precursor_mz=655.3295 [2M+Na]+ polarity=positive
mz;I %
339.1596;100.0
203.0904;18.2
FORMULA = C17H21FN4O
SMILES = Cc1cc(F)ccc1C(C)n1cc(CN2CCCCC2=O)nn1
INSTRUMENT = Bruker timsTOF Pro 2
COLLISION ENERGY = 20/40/60 eV combined
CCS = 255.7
